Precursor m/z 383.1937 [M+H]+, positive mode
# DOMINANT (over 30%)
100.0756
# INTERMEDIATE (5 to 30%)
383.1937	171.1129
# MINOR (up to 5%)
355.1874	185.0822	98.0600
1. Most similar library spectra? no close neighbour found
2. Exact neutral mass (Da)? 382.1866
3. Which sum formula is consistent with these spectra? C18H22N8O2
4. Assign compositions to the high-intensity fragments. 171.1129 C8H15N2O2+, 100.0756 C5H10NO+
5. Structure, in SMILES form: O=C(CN1CCOCC1)N1CCN(c2nc3ccccc3n3nnnc23)CC1
6. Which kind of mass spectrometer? Orbitrap ID-X
7. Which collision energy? 20% (normalized)
